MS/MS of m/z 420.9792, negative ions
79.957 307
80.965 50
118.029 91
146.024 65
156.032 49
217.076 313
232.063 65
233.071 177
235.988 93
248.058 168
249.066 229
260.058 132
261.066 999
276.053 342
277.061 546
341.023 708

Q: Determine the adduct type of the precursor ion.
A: [M-H]-
Q: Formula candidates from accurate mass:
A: C17H9ClF2N4OS2 (-2.3 ppm), C16H10N2O8S2 (-3.3 ppm), C9H10ClF3N6O4S2 (+4.5 ppm), C13H5F3N2O11 (+4.6 ppm), C13H5ClFN8O4P (+4.9 ppm); 147 CHNOPSFCl formulas within 5 ppm
Q: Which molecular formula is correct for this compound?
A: C16H10N2O8S2
Q: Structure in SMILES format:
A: O=C1C(c2[nH]c3ccc(S(=O)(=O)O)cc3c2O)=Nc2ccc(S(=O)(=O)O)cc21
Q: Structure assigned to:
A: Indigotindisulfonic acid
Q: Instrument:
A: Orbitrap ID-X
Q: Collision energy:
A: NCE 60
